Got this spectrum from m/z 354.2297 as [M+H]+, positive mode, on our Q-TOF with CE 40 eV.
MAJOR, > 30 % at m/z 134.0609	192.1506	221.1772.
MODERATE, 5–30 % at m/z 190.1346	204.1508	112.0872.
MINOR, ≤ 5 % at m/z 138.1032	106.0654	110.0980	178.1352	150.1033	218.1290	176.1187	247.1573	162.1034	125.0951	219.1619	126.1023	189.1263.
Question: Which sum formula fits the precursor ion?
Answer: C20H28N5O+
Question: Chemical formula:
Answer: C20H27N5O
Question: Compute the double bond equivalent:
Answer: 10
Question: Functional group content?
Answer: amide; pyridine; pyrrolidine
Question: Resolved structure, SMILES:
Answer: Cc1cnccc1CC(=O)N1CC(c2nc(C(C)C)n[nH]2)C(C2CC2)C1
